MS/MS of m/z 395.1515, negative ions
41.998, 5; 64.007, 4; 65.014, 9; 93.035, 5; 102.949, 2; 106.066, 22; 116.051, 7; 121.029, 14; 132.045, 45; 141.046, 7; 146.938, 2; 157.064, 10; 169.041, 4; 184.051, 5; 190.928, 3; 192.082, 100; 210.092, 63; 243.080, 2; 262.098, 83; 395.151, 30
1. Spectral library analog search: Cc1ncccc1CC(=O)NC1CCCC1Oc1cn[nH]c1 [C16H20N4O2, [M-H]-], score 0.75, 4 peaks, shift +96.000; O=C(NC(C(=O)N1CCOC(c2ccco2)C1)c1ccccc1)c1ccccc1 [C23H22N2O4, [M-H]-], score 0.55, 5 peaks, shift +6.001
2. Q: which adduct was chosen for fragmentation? [M-H]-
3. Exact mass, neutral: 396.1586
4. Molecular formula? C24H20N4O2
5. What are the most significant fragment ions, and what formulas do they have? 262.098 C16H12N3O-, 157.064 C9H7N3-, 132.045 C8H6NO-, 116.051 C8H6N-, 106.066 C7H8N-
6. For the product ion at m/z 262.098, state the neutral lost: C8H7NO
7. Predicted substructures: amide, benzene ring, pyrazole
8. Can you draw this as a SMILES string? c1ccc(C)c(NC(=O)c2cnn(-c3ccccc3)c2NC(=O)c2ccccc2)c1
9. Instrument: Orbitrap ID-X, MSn scans merged into one pseudo-MS2
10. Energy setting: stepped or merged NCE 20/40/45/60
